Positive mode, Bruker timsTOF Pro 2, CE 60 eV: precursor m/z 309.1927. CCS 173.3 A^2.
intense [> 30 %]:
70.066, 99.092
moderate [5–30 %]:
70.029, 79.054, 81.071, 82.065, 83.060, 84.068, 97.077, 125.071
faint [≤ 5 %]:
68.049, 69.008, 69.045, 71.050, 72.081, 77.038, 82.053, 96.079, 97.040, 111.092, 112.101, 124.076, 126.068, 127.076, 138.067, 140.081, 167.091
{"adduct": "[M+H]+", "formula": "C15H24N4O3", "fragments": "99.092 C5H11N2+, 84.068 C4H8N2+, 81.071 C6H9+, 79.054 C6H7+, 70.066 C4H8N+", "smiles": "Cc1nc(CN2CCN(C(=O)C3CCCOC3C)CC2)no1"}
